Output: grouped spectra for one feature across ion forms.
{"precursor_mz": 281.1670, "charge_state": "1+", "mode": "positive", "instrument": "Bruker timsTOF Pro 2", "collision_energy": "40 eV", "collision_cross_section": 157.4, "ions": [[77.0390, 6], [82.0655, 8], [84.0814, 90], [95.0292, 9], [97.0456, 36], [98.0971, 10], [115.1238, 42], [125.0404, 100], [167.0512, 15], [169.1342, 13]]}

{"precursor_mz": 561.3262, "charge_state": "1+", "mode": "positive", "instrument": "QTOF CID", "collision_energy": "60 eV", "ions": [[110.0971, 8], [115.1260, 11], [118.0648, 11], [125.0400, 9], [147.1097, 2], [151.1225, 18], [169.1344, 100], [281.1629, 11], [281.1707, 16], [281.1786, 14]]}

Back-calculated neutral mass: 280.1597 from 281.1670 as [M+H]+, 280.1595 from 561.3262 as [2M+H]+.
- What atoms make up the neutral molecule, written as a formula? C15H21FN2O2
- Main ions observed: from the [M+H]+ precursor, 167.0512 C9H8FO2+, 125.0404 C7H6FO+, 115.1238 C6H15N2+, 97.0456 C6H6F+, 84.0814 C5H10N+
- Structure, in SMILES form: C(CC(=O)N1CCC(CNC)C1)Oc1ccccc1F
